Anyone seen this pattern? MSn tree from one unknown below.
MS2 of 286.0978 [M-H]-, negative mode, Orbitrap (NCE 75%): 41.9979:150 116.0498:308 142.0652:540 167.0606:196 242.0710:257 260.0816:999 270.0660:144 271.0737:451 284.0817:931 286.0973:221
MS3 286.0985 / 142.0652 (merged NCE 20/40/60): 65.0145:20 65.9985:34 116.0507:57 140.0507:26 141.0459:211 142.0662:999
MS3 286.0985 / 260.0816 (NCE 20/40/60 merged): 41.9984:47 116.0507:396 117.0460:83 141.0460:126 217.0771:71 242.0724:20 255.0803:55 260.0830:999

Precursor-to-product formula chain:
C18H12N3O-, minus C8H4N2O gives C10H8N-
C18H12N3O-, minus C2H2 gives C16H10N3O-
1. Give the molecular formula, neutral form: C18H13N3O
2. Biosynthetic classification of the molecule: Alkaloids > Tryptophan alkaloids
3. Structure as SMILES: O=c1c2cnccc2cc2n1CCc1c-2[nH]c2ccccc12
4. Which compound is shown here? Parvine
5. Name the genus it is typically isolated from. Sarcocephalus
